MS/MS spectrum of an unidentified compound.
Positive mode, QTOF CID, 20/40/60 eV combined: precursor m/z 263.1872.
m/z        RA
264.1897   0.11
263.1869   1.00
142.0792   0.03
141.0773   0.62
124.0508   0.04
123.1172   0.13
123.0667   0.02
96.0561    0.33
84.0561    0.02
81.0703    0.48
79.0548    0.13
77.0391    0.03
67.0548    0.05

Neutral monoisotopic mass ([M+H]+): 263.1872 - 1.0073 = 262.1799 Da
7 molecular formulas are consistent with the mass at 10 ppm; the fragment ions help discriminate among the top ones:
C14H22N4O +2.1 ppm, 93%
C11H23FN4O2 -2.2 ppm, 36%
C14H30S2 +3.9 ppm, 0%
C12H27N2O2P -4.2 ppm, 41%
C7H19FN10 +8.0 ppm, 51%
Annotation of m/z 123.1172 as C9H15+ requires C14H22N4O; C7H19FN10 cannot supply it.
Consensus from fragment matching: C14H22N4O (+2.1 ppm error, RDBE 6).
Which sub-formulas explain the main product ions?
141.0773 C5H9N4O+, loss of C9H14
123.1172 C9H15+, loss of C5H8N4O
96.0561 C4H6N3+, loss of C10H17NO
81.0703 C6H9+, loss of C8H14N4O
79.0548 C6H7+, loss of C8H16N4O
For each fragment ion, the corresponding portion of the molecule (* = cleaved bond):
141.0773 *NC(=O)Cn1nccc1N
123.1172 *C(C)C1CC2CCC1C2
96.0561 *Cn1nccc1N
81.0703 *CC1CCC(*)C1
Identified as CC(NC(=O)Cn1nccc1N)C1CC2CCC1C2 (molecular formula C14H22N4O).
